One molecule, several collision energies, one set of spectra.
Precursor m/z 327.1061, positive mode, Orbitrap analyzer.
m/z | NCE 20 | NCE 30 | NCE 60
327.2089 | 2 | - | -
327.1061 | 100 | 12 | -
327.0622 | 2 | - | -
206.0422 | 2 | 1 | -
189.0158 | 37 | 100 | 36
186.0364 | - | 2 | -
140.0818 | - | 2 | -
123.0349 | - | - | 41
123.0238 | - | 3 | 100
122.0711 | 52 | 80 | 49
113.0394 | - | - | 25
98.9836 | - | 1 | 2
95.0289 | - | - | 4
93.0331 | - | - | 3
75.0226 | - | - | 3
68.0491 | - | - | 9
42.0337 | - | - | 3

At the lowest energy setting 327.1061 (C14H14F3N4O2+) is the base peak; at the highest, 123.0238 (C7H4FO+) is.
Precursor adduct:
[M+H]+
Propose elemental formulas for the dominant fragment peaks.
189.0158 C8H4F3O2+, 123.0238 C7H4FO+, 122.0711 C6H8N3+
What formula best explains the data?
C14H13F3N4O2
Putative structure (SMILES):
c1(C(=O)NC2CCCn3ncnc32)ccccc1OC(F)(F)F
